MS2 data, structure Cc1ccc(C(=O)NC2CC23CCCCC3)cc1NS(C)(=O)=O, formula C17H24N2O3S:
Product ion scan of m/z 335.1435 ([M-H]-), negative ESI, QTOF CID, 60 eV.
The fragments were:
78.985 100
63.961 31
183.036 28
105.058 11
76.970 10
104.049 7
159.056 6
257.165 5
131.062 3
147.056 3
102.035 2
CCS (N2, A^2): 199.6
